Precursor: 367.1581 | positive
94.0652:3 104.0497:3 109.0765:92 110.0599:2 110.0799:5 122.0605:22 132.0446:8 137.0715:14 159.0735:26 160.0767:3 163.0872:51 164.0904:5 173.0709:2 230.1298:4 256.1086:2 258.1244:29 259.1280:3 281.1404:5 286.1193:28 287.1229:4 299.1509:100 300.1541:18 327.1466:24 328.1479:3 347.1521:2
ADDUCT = [M+H]+
FORMULA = C17H20F2N4O3
FRAGMENTS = 286.1193 C15H16N3O3+, 159.0735 C7H9F2N2+, 109.0765 C6H9N2+
SMILES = CNC(=O)COc1cccc(NC(=O)Cc2c(C)nn(C(F)F)c2C)c1
INSTRUMENT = Bruker timsTOF Pro 2
COLLISION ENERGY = stepped 20/40/60 eV
CCS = 173.3
